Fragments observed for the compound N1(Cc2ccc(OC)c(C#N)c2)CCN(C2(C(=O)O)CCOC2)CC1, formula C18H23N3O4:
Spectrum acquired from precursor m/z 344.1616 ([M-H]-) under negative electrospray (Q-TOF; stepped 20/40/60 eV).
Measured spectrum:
over 30%: 344.1623
5 to 30%: 117.0223	131.0377	132.0459	143.0258	144.0460	171.0569	172.0646	187.0882
up to 5%: 157.0407	158.0483	185.0723	186.0798	255.1380	270.1616
